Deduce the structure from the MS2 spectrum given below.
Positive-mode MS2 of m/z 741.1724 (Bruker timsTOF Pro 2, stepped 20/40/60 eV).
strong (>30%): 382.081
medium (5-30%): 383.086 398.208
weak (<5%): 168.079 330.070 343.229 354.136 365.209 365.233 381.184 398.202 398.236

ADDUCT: [2M+Na]+
NEUTRAL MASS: 359.0924
PRECURSOR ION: C38H36Cl2N2NaO8+
FRAGMENTS: 382.081 C19H18ClNNaO4+
FORMULA: C19H18ClNO4
RDBE: 11
GROUPS: carboxylic acid, amide, methoxy, benzene ring, pyrrolidine, aryl chloride
SMILES: COc1cc(C(=O)N2C(C(=O)O)CCC2c2ccccc2)ccc1Cl
